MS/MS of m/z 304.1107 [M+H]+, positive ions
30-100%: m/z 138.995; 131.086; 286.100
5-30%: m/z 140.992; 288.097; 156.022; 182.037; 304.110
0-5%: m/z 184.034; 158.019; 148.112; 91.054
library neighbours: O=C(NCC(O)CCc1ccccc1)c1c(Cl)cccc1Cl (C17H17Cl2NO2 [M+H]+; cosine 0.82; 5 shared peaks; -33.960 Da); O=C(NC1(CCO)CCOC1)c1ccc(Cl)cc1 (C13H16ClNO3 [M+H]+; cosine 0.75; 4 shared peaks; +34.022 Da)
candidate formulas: C17H18ClNO2 (+2.7 ppm), C15H14FN3O3 (+5.0 ppm), C11H18F4NO2P (+7.6 ppm), C14H22ClNO2S (-8.4 ppm); 45 CHNOPSFCl formulas within 10 ppm
formula: C17H18ClNO2
neutral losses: H2O (water) to 286.100
rdbe: 9
smiles: CC(NC(=O)c1ccccc1Cl)C(O)Cc1ccccc1
name: 2-chloro-N-(3-hydroxy-4-phenylbutan-2-yl)benzamide
instrument: Bruker timsTOF Pro 2
collision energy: 20 eV
ccs: 167.9
